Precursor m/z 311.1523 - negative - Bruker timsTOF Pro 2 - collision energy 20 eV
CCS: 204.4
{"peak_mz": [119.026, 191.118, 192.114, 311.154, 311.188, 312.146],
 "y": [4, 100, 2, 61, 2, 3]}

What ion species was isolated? [M-H]-. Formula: C17H20N4O2. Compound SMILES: COc1ccccc1N1CCN(C(=O)Nc2cccnc2)CC1. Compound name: 4-(2-methoxyphenyl)-N-(pyridin-3-yl)piperazine-1-carboxamide.
